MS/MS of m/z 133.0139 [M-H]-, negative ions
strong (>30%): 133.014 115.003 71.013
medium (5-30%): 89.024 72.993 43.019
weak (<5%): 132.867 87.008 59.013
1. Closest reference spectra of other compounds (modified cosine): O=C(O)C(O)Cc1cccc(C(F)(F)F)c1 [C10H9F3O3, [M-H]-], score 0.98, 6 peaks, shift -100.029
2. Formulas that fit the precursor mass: C4H6O5 (-2.6 ppm)
3. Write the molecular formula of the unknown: C4H6O5
4. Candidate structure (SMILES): O=C(O)CC(O)C(=O)O
5. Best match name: malic acid
6. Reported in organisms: Vaccinium macrocarpon, Caenorhabditis elegans and others
7. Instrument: Orbitrap ID-X
8. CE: 20% (normalized)
